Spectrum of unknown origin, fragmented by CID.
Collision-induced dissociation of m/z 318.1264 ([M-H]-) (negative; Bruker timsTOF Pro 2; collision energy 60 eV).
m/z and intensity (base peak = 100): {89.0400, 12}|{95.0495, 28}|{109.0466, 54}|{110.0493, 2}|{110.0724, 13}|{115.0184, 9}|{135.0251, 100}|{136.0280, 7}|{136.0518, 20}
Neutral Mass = 319.1332
Precursor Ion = C16H17FN3O3-
Formula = C16H18FN3O3
Smiles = c1c(F)cccc1CC(=O)Nc1c(C)nn(CCC(=O)O)c1C
Name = 3-{4-[2-(3-fluorophenyl)acetamido]-3,5-dimethyl-1H-pyrazol-1-yl}propanoic acid
